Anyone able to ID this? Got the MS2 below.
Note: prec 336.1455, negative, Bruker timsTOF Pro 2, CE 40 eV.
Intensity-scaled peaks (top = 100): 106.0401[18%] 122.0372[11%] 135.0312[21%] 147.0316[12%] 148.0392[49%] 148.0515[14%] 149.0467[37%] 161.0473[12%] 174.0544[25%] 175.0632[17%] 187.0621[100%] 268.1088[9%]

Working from [M-H]-: M = 336.1455 + 1.0073 = 337.1528 Da.
Even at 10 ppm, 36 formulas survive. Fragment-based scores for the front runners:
C13H20ClN9 -0.7 ppm, 100%
C18H19N5O2 -3.3 ppm, 100%
C16H18F3N5 +4.0 ppm, 97%
C13H19N7O4 +8.7 ppm, 97%
Tie-break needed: C18H19N5O2 = C13H20ClN9 on fragment coverage. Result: C18H19N5O2 (-3.3 ppm, RDBE 12).
The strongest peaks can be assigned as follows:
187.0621 C9H7N4O-, loss of C9H11NO
175.0632 C8H7N4O-, loss of C10H11NO
161.0473 C7H5N4O-, loss of C11H13NO
149.0467 C6H5N4O-, loss of C12H13NO
148.0515 C7H6N3O-, loss of C11H12N2O
135.0312 C5H3N4O-, loss of C13H15NO
106.0401 C5H4N3-, loss of C13H14N2O2
Substructures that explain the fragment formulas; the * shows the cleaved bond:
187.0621 *CCC(*)Nc1ncnc2onc(C)c12
175.0632 *CC(*)Nc1ncnc2onc(C)c12
161.0473 *C(*)Nc1ncnc2onc(C)c12
149.0467 *Nc1ncnc2onc(C)c12
Identified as Cc1ccc(CN2CCC(Nc3ncnc4onc(C)c34)C2=O)cc1 (molecular formula C18H19N5O2).
